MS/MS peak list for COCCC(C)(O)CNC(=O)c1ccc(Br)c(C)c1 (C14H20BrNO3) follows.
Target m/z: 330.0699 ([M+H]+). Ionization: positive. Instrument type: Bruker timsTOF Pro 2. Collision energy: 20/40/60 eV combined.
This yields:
(84.082 0.037) "C5H10N+"
(89.040 0.087) "C7H5+"
(90.047 0.171) "C7H6+"
(168.965 0.437) "C7H6Br+"
(196.961 1.000) "C8H6BrO+"
(280.034 0.130) "C13H15BrNO+"
(312.060 0.186) "C14H19BrNO2+"
Collision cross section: 170.1
